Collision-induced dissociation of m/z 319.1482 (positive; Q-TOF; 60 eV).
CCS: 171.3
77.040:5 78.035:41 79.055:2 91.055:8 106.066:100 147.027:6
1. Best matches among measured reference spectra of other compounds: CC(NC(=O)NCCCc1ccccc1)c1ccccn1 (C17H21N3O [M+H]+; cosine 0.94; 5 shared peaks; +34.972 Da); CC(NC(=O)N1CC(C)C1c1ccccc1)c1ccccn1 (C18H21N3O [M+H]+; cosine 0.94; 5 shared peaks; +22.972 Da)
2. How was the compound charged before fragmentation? [M+H]+
3. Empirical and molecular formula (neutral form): C17H22N2O2S
4. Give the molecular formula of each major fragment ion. 106.066 C7H8N+; 91.055 C7H7+; 78.035 C5H4N+; 77.040 C6H5+
5. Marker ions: 91.055 = benzyl/tropylium, 77.040 = phenyl
6. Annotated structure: CC(C)c1ccccc1S(=O)(=O)N(C)C(C)c1ccccn1
